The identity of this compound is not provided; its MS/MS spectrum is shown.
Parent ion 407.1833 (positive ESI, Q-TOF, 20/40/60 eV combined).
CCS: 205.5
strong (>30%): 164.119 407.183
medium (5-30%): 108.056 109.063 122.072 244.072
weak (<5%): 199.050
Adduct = [M+H]+
Formula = C21H22N6O3
Smiles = Cc1noc2nc(-c3ccco3)cc(C(=O)NCCc3nnc4n3CCCCC4)c12
